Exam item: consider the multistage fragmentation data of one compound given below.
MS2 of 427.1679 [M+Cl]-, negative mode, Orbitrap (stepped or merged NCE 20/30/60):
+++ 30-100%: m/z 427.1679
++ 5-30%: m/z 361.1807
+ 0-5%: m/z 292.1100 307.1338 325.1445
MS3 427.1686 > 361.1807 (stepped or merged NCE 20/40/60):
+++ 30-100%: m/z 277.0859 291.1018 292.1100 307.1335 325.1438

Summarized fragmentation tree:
C22H29ClFO5- -(CH3ClO)-> C21H26FO4-
Molecular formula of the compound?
C22H29FO5
What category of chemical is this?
Lipids and lipid-like molecules > Steroids and steroid derivatives > Hydroxysteroids
Can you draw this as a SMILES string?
CC1CC2C3CCC4=CC(=O)C=CC4(C)C3(F)C(O)CC2(C)C1(O)C(=O)CO
